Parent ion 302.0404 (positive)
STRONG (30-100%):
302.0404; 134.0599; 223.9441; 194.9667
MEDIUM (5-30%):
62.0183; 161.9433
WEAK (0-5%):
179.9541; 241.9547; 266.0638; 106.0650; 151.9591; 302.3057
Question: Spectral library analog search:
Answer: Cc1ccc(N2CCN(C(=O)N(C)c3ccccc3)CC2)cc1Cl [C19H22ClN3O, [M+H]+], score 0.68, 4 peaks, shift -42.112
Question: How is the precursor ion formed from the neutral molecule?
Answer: [M+H]+
Question: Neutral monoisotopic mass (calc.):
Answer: 301.0328
Question: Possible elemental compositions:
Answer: C8H14Cl2FN5S (+0.1 ppm), C16H12ClNOS (+1.0 ppm), C9H11F3NO5P (+1.4 ppm); 29 CHNOPSFCl formulas within 5 ppm
Question: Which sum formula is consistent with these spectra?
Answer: C16H12ClNOS
Question: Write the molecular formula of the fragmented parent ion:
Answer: C16H13ClNOS+
Question: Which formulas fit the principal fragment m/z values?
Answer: 266.0638 C16H12NOS+, 194.9667 C9H4ClOS+, 134.0599 C8H8NO+
Question: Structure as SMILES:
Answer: CN(C(=O)c1sc2ccccc2c1Cl)c1ccccc1
Question: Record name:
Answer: 3-chloro-N-methyl-N-phenyl-1-benzothiophene-2-carboxamide
Question: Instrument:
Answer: Orbitrap ID-X
Question: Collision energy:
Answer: NCE 20%
